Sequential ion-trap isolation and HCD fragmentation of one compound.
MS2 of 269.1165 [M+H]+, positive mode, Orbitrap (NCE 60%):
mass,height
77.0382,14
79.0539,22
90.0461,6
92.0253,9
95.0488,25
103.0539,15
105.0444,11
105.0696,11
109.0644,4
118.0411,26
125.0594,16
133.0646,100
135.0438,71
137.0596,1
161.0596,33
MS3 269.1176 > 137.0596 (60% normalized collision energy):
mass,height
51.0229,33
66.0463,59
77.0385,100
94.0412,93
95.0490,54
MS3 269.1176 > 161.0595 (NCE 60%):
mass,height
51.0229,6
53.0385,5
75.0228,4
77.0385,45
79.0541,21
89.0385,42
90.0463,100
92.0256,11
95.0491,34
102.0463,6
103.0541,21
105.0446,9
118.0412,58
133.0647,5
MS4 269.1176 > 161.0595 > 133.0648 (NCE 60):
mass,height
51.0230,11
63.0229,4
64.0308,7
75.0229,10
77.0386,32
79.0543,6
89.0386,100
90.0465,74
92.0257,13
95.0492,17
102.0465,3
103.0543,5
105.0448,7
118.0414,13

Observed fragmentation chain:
C17H17O3+ -(C9H8O)-> C8H9O2+
C17H17O3+ -(C7H8O)-> C10H9O2+ -(CO)-> C9H9O+
{"formula": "C17H16O3", "class": "Chalcones and dihydrochalcones", "smiles": "COc1ccc(C=CC(=O)c2ccc(OC)cc2)cc1", "name": "4,4'-Dimethoxychalcone"}
